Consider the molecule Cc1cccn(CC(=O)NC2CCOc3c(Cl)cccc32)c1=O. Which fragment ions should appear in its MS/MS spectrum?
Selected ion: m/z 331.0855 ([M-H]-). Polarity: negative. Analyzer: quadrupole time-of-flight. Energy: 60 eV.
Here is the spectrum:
Big peaks: 108.046 [C6H6NO-]; 126.995 [C6H4ClO-]; 151.990 [C7H3ClNO-]; 154.006 [C7H5ClNO-]
Mid-size peaks: 89.027 [C6H3N-]; 91.019 [C6H3O-]; 92.051 [C6H6N-]; 117.020
Small peaks: 107.037
Ion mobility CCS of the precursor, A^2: 180.4
